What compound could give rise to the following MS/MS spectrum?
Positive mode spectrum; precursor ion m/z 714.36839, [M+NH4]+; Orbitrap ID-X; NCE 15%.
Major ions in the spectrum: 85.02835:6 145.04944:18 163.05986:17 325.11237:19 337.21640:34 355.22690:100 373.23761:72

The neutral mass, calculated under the [M+NH4]+ assumption, is 714.36839 - 18.0338 = 696.3346 Da.
Candidate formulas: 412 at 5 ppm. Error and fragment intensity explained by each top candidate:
C40H48N4O5S 0.0 ppm, 100%
C34H47F3N4O8 0.0 ppm, 100%
C32H44N10O8 +0.3 ppm, 100%
C41H54Cl2O5 -0.4 ppm, 100%
C35H52O14 -1.6 ppm, 100%
Fragment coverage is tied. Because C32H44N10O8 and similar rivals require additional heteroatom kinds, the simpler C35H52O14 is chosen (-1.6 ppm; RDBE 10).
Peak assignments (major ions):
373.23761 C23H33O4+, loss of C12H23NO10
355.22690 C23H31O3+, loss of C12H25NO11
337.21640 C23H29O2+, loss of C12H27NO12
325.11237 C12H21O10+, loss of C23H35NO4
145.04944 C6H9O4+, loss of C29H47NO10
Substructure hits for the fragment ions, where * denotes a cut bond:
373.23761 *OC1CCC2(C)C(=CCC3C2CCC2(C)C(C4=CC(=O)OC4)CCC32O)C1
355.22690 *C1CCC2(C)C(=CCC3C2CCC2(C)C(C4=CC(=O)OC4)CCC32O)C1
337.21640 *C1CCC2(C)C(=CCC3C2CCC2(C)C(C4=CC(=O)OC4)CCC32*)C1
325.11237 *C1OC(CO)C(O)C(O)C1OC1OC(CO)C(O)C(O)C1O
Biosynthetic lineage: Terpenoids > Steroids
Dominant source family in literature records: Apocynaceae
The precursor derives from Xysmalorin (C35H52O14), SMILES CC12CCC(OC3OC(CO)C(O)C(O)C3OC3OC(CO)C(O)C(O)C3O)CC1=CCC1C2CCC2(C)C(C3=CC(=O)OC3)CCC12O.
